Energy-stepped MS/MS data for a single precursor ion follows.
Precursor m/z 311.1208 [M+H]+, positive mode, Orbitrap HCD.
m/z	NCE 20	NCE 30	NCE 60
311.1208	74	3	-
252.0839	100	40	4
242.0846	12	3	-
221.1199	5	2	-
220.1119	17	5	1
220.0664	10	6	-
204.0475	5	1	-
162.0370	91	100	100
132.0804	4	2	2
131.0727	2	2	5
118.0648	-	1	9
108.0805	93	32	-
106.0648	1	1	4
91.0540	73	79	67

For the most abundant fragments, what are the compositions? 162.0370 C9H8NS+, 108.0805 C7H10N+, 91.0540 C7H7+. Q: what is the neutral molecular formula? C18H18N2OS. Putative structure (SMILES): Cn1cc(SCC(=O)NCc2ccccc2)c2ccccc21.
